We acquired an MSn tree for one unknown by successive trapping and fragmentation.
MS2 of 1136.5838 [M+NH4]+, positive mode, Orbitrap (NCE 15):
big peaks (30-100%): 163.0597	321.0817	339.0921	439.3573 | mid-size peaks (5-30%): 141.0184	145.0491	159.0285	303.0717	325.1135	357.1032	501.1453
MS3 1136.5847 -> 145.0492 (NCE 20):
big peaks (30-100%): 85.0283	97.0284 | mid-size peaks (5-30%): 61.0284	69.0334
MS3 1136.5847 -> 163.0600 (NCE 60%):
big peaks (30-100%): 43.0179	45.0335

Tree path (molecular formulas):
C54H90NO24+ -(C48H81NO20)-> C6H9O4+
C54H90NO24+ -(C48H79NO19)-> C6H11O5+
Q: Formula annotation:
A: C54H86O24
Q: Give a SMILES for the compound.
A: CC12CCC(OC3OC(C(=O)O)C(OC4OC(CO)C(O)C(O)C4O)C(OC4OC(CO)C(O)C(O)C4O)C3O)C(C)(C)C1CCC1(C)C2CC=C2C3CC(C)(C)CCC3(C(=O)OC3OC(CO)C(O)C(O)C3O)CCC21C
